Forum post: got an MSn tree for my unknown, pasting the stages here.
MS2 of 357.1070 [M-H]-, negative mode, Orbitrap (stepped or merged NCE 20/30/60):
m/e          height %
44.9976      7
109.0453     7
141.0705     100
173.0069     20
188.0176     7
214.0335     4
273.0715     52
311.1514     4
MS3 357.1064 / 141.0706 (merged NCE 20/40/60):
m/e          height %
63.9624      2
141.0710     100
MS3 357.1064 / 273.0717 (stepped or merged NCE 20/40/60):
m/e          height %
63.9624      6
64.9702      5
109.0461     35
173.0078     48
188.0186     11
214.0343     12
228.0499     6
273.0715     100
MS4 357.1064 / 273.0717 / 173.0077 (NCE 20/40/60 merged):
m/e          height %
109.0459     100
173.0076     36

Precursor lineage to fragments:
C22H17N2OS-, minus C11H8N2OS gives C11H9-
FORMULA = C22H18N2OS
SMILES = O=C(Cc1cccc2ccccc12)NCc1cncc(-c2ccsc2)c1
